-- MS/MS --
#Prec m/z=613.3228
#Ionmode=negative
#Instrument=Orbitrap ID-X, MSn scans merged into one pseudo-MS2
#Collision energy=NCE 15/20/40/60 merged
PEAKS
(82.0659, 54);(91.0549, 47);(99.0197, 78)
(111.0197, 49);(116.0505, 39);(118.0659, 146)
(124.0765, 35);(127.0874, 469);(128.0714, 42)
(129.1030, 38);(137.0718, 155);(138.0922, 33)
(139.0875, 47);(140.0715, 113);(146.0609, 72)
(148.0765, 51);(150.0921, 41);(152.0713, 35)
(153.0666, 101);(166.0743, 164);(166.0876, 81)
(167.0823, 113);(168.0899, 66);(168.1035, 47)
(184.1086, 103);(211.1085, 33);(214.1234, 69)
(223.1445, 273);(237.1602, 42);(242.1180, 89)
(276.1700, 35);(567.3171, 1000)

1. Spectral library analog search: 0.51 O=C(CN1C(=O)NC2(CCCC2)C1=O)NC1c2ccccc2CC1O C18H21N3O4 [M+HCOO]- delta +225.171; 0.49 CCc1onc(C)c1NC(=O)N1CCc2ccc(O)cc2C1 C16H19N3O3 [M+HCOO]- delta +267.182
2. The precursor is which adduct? [M+HCOO]-
3. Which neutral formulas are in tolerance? C31H49FO6S (+2.1 ppm), C31H44N4O6 (-2.6 ppm), C22H46FN8O6P (-2.8 ppm), C26H47F3N4O4S (-4.2 ppm), C17H46FN10O8P (+4.3 ppm); 126 CHNOPSFCl formulas within 5 ppm
4. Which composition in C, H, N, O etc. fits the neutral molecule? C31H44N4O6
5. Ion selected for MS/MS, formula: C32H45N4O8-
6. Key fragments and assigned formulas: 567.3171 C31H43N4O6-; 91.0549 C7H7-
7. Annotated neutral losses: CH2O2 (formic acid from the adduct) to 567.3171
8. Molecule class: Amino acids, peptides, and analogues
9. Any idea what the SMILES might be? O=C1NC(CC(C)C)C(=O)N2CCCCC2C(=O)NC(CCCCCC(=O)C2CO2)C(=O)NC1Cc1ccccc1
